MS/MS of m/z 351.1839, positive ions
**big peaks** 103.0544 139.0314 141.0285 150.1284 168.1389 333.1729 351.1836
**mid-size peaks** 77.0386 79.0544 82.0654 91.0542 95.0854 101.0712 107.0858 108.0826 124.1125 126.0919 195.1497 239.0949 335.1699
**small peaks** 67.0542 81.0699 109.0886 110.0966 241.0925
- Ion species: [M+H]+
- Candidate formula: C19H27ClN2O2
- Which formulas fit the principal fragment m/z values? 333.1729 C19H26ClN2O+; 168.1389 C10H18NO+; 150.1284 C10H16N+; 139.0314 C8H8Cl+; 103.0544 C8H7+
- What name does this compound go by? N-[1-(4-chlorophenyl)ethyl]-2-[4-hydroxy-4-(prop-2-en-1-yl)piperidin-1-yl]propanamide
- In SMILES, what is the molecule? CC(C(=O)NC(C)c1ccc(Cl)cc1)N1CCC(O)(CC=C)CC1
- Instrument: Bruker timsTOF Pro 2
- Energy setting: 20/40/60 eV combined
- CCS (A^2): 191.1
